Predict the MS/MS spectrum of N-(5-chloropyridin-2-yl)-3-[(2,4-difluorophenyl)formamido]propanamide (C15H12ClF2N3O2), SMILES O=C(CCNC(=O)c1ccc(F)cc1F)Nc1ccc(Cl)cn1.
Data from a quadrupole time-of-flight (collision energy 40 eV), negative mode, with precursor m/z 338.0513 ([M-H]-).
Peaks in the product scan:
(113.0203, 29)(C6H3F2-) (127.0069, 999)(C5H4ClN2-) (152.9863, 20)(C6H2ClN2O-) (181.0173, 229)(C8H6ClN2O-)
(256.0798, 32)
Collision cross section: 172.2
